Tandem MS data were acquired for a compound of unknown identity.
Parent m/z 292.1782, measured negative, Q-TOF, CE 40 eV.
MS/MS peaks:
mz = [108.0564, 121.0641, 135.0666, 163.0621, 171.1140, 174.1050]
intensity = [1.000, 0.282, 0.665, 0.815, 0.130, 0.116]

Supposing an [M-H]- ion, M works out to 292.1782 + 1.0073 = 293.1855 Da.
10 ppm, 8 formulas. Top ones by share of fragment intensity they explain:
C14H23N5O2 +1.0 ppm, 100%
C9H24ClN9 +3.9 ppm, 31%
C12H28N3O3P -4.6 ppm, 30%
C13H27NO6 +5.6 ppm, 49%
C12H22F3N5 +9.4 ppm, 70%
The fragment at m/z 171.1140 argues against C12H22F3N5, since only C14H23N5O2 gives a fit, namely C8H15N2O2-.
C14H23N5O2 is favoured by the fragmentation data (+1.0 ppm; RDBE 6).
Observed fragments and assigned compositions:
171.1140 C8H15N2O2-, loss of C6H7N3
163.0621 C7H7N4O-, loss of C7H15NO
135.0666 C6H7N4-, loss of C8H15NO2
108.0564 C5H6N3-, loss of C9H16N2O2
Each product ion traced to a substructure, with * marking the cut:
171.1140 *NC(=O)N1CCCC(C)(OC)C1
163.0621 *C(=O)NCc1nc(C2CC2)n[nH]1
135.0666 *NCc1nc(C2CC2)n[nH]1
108.0564 *c1nc(C2CC2)n[nH]1
Record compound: N-[(3-cyclopropyl-1H-1,2,4-triazol-5-yl)methyl]-3-methoxy-3-methylpiperidine-1-carboxamide [C14H23N5O2] COC1(C)CCCN(C(=O)NCc2nc(C3CC3)n[nH]2)C1
